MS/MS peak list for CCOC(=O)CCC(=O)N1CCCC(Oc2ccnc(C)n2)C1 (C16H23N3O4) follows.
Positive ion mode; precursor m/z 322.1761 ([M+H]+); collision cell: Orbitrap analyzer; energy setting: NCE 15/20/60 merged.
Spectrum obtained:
	m_z: 55.018 ab: 0.039 label: C3H3O+
	m_z: 56.050 ab: 0.030 label: C3H6N+
	m_z: 73.028 ab: 0.061 label: C3H5O2+
	m_z: 84.081 ab: 0.824 label: C5H10N+
	m_z: 101.023 ab: 0.377 label: C4H5O3+
	m_z: 111.055 ab: 0.029 label: C5H7N2O+
	m_z: 129.055 ab: 0.077 label: C6H9O3+
	m_z: 138.092 ab: 0.053 label: C8H12NO+
	m_z: 166.086 ab: 0.063 label: C9H12NO2+
	m_z: 184.098 ab: 0.038 label: C9H14NO3+
	m_z: 212.128 ab: 1.000 label: C11H18NO3+
	m_z: 322.177 ab: 0.036 label: C16H24N3O4+
